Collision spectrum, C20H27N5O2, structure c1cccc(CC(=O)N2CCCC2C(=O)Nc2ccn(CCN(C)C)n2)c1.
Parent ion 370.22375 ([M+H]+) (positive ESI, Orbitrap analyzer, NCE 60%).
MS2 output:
over 30%	70.06477 [C4H8N+], 72.08041 [C4H10N+]
5 to 30%	91.05385 [C7H7+]
